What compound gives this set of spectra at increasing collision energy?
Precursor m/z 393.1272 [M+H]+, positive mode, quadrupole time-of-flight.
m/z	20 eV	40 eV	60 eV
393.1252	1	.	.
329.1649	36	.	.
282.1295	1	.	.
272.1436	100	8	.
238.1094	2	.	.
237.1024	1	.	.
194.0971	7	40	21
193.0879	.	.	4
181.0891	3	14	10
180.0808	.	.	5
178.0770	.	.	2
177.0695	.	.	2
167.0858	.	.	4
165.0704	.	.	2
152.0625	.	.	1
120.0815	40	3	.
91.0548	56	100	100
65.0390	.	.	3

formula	C22H20N2O3S
smiles	O=C(CNS(=O)(=O)Cc1ccccc1)Nc1ccc2c(c1)Cc1ccccc1-2
